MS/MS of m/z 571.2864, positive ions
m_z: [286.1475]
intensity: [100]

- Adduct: [2M+H]+
- Which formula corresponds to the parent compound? C14H23NO3S
- MS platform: Bruker timsTOF Pro 2
- Collision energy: 20 eV
- CCS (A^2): 231.8
